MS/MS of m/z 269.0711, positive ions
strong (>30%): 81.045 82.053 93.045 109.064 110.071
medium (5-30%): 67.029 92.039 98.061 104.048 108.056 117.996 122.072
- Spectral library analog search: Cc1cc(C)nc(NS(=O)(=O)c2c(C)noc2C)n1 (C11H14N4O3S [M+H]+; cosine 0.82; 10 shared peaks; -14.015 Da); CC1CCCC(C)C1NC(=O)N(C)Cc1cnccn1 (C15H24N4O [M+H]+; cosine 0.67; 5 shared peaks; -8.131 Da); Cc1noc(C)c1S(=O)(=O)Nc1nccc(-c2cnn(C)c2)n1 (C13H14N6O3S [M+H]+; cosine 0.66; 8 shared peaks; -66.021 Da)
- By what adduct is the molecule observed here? [M+H]+
- Anyone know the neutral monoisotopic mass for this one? 268.0630
- Chemical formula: C10H12N4O3S
- Label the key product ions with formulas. 117.996 C3H4NO2S+, 110.071 C5H8N3+, 108.056 C5H6N3+, 98.061 C5H8NO+, 93.045 C5H5N2+, 81.045 C4H5N2+
- Neutral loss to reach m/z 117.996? C7H9N3O
- What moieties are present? sulfonamide, pyrimidine
- Enter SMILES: Cc1ccnc(NS(=O)(=O)c2c(C)noc2C)n1
- Which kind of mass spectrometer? Bruker timsTOF Pro 2
- Energy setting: 60 eV
- Collision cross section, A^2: 156.4
